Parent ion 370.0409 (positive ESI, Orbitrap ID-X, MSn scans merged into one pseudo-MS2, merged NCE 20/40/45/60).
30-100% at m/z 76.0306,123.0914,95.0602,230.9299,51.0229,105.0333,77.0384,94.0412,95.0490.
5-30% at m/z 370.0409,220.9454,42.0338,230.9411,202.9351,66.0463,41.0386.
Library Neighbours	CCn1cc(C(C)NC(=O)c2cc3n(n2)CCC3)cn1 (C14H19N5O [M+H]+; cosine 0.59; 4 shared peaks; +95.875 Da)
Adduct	[M+H]+
Formula	C14H16IN3O
Fragments	230.9299 C7H4IO+, 123.0914 C7H11N2+, 105.0333 C7H5O+, 95.0602 C5H7N2+, 76.0306 C6H4+
Diagnostic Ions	105.0333 = benzoyl, 77.0384 = phenyl
Smiles	Ic1cccc(C(=O)Nc2c(C)nn(CC)c2C)c1
